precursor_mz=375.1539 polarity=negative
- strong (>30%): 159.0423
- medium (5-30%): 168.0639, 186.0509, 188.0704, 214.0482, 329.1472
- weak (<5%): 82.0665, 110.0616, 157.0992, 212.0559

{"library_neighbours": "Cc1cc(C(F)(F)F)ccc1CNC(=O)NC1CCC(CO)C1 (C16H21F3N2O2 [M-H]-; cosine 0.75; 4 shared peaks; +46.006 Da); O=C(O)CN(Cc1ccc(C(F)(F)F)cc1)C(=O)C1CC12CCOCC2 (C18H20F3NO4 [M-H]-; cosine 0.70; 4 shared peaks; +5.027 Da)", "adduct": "[M+HCOO]-", "formula": "C16H21F3N2O2", "fragments": "329.1472 C16H20F3N2O2-, 214.0482 C10H7F3NO-, 188.0704 C9H9F3N-, 159.0423 C8H6F3-, 110.0616 C6H8NO-", "smiles": "Cc1cc(C(F)(F)F)ccc1CNC(=O)NCC1CCOCC1", "name": "3-{[2-methyl-4-(trifluoromethyl)phenyl]methyl}-1-[(oxan-4-yl)methyl]urea", "instrument": "Bruker timsTOF Pro 2", "collision_energy": "40 eV", "ccs": "190.2"}
